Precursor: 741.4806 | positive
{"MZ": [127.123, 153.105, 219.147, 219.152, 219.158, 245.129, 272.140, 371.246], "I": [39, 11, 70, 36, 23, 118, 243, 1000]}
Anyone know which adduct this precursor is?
[2M+H]+
Best-fit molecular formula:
C21H30N4O2
Fragment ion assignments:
371.246 C21H31N4O2+; 272.140 C15H18N3O2+; 245.129 C14H17N2O2+; 127.123 C7H15N2+
What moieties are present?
amide; secondary amine; urea; benzene ring; piperidine; pyrrolidine
Structure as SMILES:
C1(C)CCCCN1C(=O)c1ccc(NC(=O)N2CC3CCNCC3C2)cc1
So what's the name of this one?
rac-(3aR,7aR)-N-[4-(2-methylpiperidine-1-carbonyl)phenyl]-octahydro-1H-pyrrolo[3,4-c]pyridine-2-carboxamide
Instrument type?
Bruker timsTOF Pro 2
Which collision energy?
40 eV
CCS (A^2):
284.4
